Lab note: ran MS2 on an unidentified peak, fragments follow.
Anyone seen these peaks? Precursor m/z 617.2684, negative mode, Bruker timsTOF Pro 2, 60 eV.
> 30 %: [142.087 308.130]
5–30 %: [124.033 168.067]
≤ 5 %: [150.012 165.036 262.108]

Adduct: [2M-H]-
Precursor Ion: C32H39F2N2O8-
Fragments: 168.067 C8H10NO3-, 142.087 C7H12NO2-, 124.033 C7H5FO-
Formula: C16H20FNO4
Groups: carboxylic acid, amide, methoxy, benzene ring, aryl fluoride
Smiles: c1cc(OC)c(F)cc1CC(=O)NC1CCC(C(=O)O)CC1
